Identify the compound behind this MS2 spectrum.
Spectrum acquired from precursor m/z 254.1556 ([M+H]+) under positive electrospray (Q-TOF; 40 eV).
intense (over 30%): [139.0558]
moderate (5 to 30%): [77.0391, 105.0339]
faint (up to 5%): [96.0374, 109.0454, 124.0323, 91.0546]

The [M+H]+ assignment implies a neutral mass of 254.1556 - 1.0073 = 253.1483 Da.
Formula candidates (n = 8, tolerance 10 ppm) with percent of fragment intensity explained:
C7H20FN7S -0.7 ppm, 86%
C14H20FNO2 +2.0 ppm, 100%
C17H19NO +6.6 ppm, 95%
Discriminating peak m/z 96.0374: C14H20FNO2 explains as C6H5F+; C17H19NO has no candidate.
Going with C14H20FNO2 here - most fragments fit it, +2.0 ppm off, RDBE 5.
Here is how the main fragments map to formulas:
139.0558 C8H8FO+, loss of C6H13NO
105.0339 C7H5O+, loss of C7H16FNO
96.0374 C6H5F+, loss of C8H16NO2
77.0391 C6H5+, loss of C8H16FNO2; phenyl
Fragment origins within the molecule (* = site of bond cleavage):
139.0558 *Cc1ccc(OC)c(F)c1
105.0339 *c1ccc(OC)c(*)c1
96.0374 *c1ccc(*)c(F)c1
Identified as 2-{[(3-fluoro-4-methoxyphenyl)methyl]amino}cyclohexan-1-ol (C14H20FNO2); SMILES: COc1ccc(CNC2CCCCC2O)cc1F
